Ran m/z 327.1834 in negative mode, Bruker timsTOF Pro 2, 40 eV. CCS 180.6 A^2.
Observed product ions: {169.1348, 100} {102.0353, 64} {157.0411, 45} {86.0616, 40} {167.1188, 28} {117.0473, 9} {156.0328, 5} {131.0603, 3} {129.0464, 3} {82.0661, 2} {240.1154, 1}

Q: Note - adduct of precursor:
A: [M-H]-
Q: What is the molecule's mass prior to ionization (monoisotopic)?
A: 328.1899
Q: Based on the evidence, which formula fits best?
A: C18H24N4O2
Q: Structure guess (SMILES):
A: CC(C)C(=O)NC1CCCN(C(=O)CNc2ccc(C#N)cc2)C1
